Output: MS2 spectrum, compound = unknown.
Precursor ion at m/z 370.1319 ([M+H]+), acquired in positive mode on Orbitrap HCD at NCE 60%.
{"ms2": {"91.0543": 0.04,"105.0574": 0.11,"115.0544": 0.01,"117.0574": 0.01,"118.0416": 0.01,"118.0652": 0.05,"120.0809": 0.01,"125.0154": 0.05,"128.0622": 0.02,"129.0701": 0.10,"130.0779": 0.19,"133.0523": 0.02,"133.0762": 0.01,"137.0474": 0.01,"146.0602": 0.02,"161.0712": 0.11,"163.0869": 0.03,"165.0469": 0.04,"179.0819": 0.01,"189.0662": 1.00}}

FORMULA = C20H20ClN3O2
SMILES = O=C1NCCN1c1ccc(C(=O)N2CCCC2c2cccc(Cl)c2)cc1
